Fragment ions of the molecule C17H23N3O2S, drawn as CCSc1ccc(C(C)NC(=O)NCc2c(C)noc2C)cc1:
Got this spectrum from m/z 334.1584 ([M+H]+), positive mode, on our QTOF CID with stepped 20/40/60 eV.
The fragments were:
103.055:8 104.062:10 135.027:19 137.042:17 165.074:100 334.159:23
Collision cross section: 171.3
